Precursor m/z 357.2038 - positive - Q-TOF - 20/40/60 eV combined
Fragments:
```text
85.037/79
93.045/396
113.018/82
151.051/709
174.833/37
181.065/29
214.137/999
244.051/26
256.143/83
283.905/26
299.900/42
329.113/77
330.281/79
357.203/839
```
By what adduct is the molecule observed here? [M+H]+. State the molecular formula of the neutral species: C18H24N6O2. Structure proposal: Cn1cc(C(N)=O)cc1C(=O)N1CCCC1c1nnc2n1CCCCC2.
